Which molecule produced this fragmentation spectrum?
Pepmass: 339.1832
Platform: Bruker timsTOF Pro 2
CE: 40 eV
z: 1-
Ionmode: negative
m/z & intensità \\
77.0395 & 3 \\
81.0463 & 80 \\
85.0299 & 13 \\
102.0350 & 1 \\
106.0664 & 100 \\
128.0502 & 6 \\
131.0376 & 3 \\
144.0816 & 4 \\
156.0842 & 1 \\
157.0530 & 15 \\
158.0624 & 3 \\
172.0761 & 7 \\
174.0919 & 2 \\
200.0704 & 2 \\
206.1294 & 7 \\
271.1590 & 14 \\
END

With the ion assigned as [M-H]-, the free molecule has mass 339.1832 + 1.0073 = 340.1905.
At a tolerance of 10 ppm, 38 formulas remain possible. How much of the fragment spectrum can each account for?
C19H24N4O2 +1.6 ppm, 99%
C16H25FN4O3 -1.7 ppm, 99%
C9H22F2N10O2 +2.8 ppm, 97%
C17H29N2O3P -3.2 ppm, 99%
C16H28N4O2S -8.3 ppm, 99%
Rather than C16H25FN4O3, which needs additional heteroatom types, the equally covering C19H24N4O2 is selected (+1.6 ppm, RDBE 10).
Assigned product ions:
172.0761 C11H10NO-, loss of C8H13N3O
144.0816 C10H10N-, loss of C9H13N3O2
128.0502 C9H6N-, loss of C10H17N3O2
106.0664 C7H8N-, loss of C12H15N3O2
81.0463 C4H5N2-, loss of C15H18N2O2
Portions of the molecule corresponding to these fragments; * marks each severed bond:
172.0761 *c1ccccc1N(C)C(=O)C1CC1
106.0664 *c1ccccc1N(*)C
81.0463 *n1ccnc1C
Candidate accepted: Cc1nccn1CCCNC(=O)c1ccccc1N(C)C(=O)C1CC1, C19H24N4O2.
